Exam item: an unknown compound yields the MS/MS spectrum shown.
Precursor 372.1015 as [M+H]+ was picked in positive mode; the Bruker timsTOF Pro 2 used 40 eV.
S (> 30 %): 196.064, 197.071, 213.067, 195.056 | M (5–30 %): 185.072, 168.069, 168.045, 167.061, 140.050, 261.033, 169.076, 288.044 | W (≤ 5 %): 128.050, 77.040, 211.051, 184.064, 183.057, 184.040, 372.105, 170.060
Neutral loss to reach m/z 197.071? C6H9NO3S. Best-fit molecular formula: C18H17N3O4S. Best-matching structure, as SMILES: O=S(=O)(c1cnc2onc(-c3ccccc3)c2c1)N1CC2(CCOC2)C1.
